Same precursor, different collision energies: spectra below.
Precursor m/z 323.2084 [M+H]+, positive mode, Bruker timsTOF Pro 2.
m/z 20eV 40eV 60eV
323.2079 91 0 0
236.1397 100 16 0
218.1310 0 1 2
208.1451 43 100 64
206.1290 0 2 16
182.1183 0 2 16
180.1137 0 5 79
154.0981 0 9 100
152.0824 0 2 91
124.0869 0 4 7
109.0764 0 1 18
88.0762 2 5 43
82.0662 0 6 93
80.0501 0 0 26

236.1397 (C12H18N3O2+) dominates at low energy and 154.0981 (C7H12N3O+) at high energy.
fragments	236.1397 C12H18N3O2+, 208.1451 C11H18N3O+, 206.1290 C11H16N3O+, 182.1183 C10H16NO2+, 180.1137 C9H14N3O+, 154.0981 C7H12N3O+, 152.0824 C7H10N3O+, 109.0764 C6H9N2+
formula	C16H26N4O3
smiles	N1(C(=O)C2CCN(c3noc(C(C)(C)C)n3)CC2)CCOCC1
name	4-[1-(5-tert-butyl-1,2,4-oxadiazol-3-yl)piperidine-4-carbonyl]morpholine
